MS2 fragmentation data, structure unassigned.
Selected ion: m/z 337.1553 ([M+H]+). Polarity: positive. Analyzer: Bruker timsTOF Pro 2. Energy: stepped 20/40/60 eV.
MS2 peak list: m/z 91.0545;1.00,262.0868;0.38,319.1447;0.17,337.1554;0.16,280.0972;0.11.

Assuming [M+H]+, subtracting the adduct gives 337.1553 - 1.0073 = 336.1480 Da for the neutral.
With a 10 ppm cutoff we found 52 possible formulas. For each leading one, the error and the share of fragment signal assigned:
C13H20N8OS -0.2 ppm, 100%
C20H20N2O3 +1.9 ppm, 100%
C10H18F2N8O3 +3.1 ppm, 100%
Result: C20H20N2O3 (+1.9 ppm, RDBE 12). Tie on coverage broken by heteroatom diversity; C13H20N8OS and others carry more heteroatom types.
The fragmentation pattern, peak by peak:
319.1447 C20H19N2O2+, loss of water (H2O)
262.0868 C17H12NO2+, loss of C3H9NO
91.0545 C7H7+, loss of C13H14N2O3; benzyl/tropylium
Suggested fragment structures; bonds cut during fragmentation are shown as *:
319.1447 *C(C)CNC(=O)c1cn(Cc2ccccc2)c2ccccc2c1=O
262.0868 *C(=O)c1cn(Cc2ccccc2)c2ccccc2c1=O
91.0545 *Cc1ccccc1
Structure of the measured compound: 1-benzyl-N-(2-hydroxypropyl)-4-oxo-1,4-dihydroquinoline-3-carboxamide, C20H20N2O3, CC(O)CNC(=O)c1cn(Cc2ccccc2)c2ccccc2c1=O.
